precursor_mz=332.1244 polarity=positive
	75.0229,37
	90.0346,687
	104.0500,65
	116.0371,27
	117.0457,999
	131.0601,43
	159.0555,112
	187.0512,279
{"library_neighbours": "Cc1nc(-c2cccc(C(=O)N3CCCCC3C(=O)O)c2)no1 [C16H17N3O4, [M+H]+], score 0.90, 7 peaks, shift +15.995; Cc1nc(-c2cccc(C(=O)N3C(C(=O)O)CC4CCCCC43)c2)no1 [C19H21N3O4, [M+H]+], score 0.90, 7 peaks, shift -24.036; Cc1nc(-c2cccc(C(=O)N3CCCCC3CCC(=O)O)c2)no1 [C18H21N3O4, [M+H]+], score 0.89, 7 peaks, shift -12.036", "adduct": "[M+H]+", "candidate_formulas": "C22H15F2N (-0.4 ppm), C16H17N3O5 (+0.9 ppm), C14H22FN3OS2 (-5.2 ppm); 57 CHNOPSFCl formulas within 10 ppm", "formula": "C16H17N3O5", "fragments": "187.0512 C10H7N2O2+; 159.0555 C9H7N2O+; 131.0601 C8H7N2+; 117.0457 C7H5N2+; 104.0500 C7H6N+; 90.0346 C6H4N+; 75.0229 C6H3+", "smiles": "c1ccc(-c2noc(C)n2)cc1C(=O)N1CCOC(CC(=O)O)C1", "name": "2-{4-[3-(5-methyl-1,2,4-oxadiazol-3-yl)benzoyl]morpholin-2-yl}acetic acid", "instrument": "Bruker timsTOF Pro 2", "collision_energy": "60 eV", "ccs": "177.9"}
